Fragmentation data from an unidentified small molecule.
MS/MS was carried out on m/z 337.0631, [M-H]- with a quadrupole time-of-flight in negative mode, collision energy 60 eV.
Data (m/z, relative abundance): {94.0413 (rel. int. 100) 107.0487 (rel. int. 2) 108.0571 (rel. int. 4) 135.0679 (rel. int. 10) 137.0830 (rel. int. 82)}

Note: [M-H]- assumed; M = 337.0631 + 1.0073 = 338.0704 Da.
Accurate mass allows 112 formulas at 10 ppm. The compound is C15H16Cl2N4O (+0.8 ppm, 9 rings plus double bonds).
Main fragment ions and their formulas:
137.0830 C6H9N4-, loss of C9H6Cl2O
135.0679 C6H7N4-, loss of C9H8Cl2O
108.0571 C5H6N3-, loss of C10H9Cl2NO
94.0413 C4H4N3-, loss of C11H11Cl2NO
Structural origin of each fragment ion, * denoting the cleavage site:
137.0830 *N1CCC(c2nnc[nH]2)C1
135.0679 *N1CCC(c2nnc[nH]2)C1
Confirmed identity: 2-(3,4-dichlorophenyl)-1-[3-(4H-1,2,4-triazol-3-yl)pyrrolidin-1-yl]propan-1-one, C15H16Cl2N4O, CC(C(=O)N1CCC(c2nnc[nH]2)C1)c1ccc(Cl)c(Cl)c1
